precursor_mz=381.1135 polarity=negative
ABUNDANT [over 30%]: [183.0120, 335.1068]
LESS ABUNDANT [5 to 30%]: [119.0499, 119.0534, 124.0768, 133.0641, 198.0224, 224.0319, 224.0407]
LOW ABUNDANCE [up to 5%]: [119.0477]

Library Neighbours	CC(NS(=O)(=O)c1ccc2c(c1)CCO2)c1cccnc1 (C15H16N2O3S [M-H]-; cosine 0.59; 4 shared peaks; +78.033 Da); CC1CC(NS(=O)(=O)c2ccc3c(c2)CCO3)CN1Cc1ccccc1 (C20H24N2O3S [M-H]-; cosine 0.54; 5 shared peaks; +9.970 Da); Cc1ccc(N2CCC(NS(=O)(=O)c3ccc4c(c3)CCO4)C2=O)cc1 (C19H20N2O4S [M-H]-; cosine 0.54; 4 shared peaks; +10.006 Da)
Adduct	[M+HCOO]-
Candidate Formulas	C16H18ClFN4O (-0.1 ppm), C16H26ClFS2 (+1.3 ppm), C18H22Cl2N2 (-2.1 ppm), C16H20N2O4S (+2.7 ppm), C12H24F3O3PS (+5.1 ppm); 79 CHNOPSFCl formulas within 10 ppm
Formula	C16H20N2O4S
Precursor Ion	C17H21N2O6S-
Fragments	335.1068 C16H19N2O4S-, 183.0120 C8H7O3S-, 124.0768 C7H10NO-
Smiles	O=C(NC1CN(S(=O)(=O)c2cccc3c2OCC3)C1)C1CCC1
Name	N-[1-(2,3-dihydro-1-benzofuran-7-sulfonyl)azetidin-3-yl]cyclobutanecarboxamide
Instrument	Bruker timsTOF Pro 2
Collision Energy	40 eV
Ccs	184.2
